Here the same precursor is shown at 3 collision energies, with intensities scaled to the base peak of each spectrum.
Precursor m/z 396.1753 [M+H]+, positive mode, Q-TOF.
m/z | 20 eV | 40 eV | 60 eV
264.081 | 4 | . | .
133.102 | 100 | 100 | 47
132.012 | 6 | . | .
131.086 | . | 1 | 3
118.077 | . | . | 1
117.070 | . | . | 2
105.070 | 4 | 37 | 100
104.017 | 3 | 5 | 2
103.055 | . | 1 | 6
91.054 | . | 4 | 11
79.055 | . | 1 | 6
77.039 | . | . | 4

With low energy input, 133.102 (C10H13+) is the prominent product ion; with high energy input, 105.070 (C8H9+) is.
Can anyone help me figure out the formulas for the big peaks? 133.102 C10H13+, 105.070 C8H9+, 91.054 C7H7+. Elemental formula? C22H25N3O2S. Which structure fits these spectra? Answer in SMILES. CCc1ccc(C(C)NC(=O)CSCc2nc(-c3ccccc3C)no2)cc1.
